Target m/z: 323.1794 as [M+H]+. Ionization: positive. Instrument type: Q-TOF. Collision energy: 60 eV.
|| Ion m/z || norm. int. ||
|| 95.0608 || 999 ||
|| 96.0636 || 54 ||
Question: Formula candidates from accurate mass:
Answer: C17H23F5 (+0.4 ppm), C15H20F2N6 (+1.2 ppm), C13H26N2O7 (-5.8 ppm), C19H27ClO2 (+6.7 ppm); 29 CHNOPSFCl formulas within 10 ppm
Question: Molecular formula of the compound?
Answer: C15H20F2N6
Question: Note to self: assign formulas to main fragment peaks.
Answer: 95.0608 C5H7N2+
Question: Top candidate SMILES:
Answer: n1(C)cc(CN2CC(F)CC2CN(C)c2ncc(F)cn2)cn1
